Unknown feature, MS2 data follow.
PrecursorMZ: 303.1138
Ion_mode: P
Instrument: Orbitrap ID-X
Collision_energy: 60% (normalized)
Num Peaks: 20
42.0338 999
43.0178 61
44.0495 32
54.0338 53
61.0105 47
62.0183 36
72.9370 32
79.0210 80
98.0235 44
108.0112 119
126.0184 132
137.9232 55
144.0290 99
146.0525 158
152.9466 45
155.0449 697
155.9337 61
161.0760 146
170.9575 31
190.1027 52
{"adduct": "[M+H]+", "neutral_mass": "302.1067", "precursor_ion": "C16H16FN2O3+", "fragments": "190.1027 C12H13FN+, 161.0760 C11H10F+, 155.0449 C6H7N2O3+, 146.0525 C10H7F+, 126.0184 C5H4NO3+, 98.0235 C4H4NO2+, 54.0338 C3H4N+, 42.0338 C2H4N+", "formula": "C16H15FN2O3", "rdbe": "10", "groups": "carboxylic acid; tertiary amine; benzene ring; aryl fluoride", "smiles": "C1C=C(c2ccc(F)cc2)CCN1Cc1nc(C(=O)O)co1"}
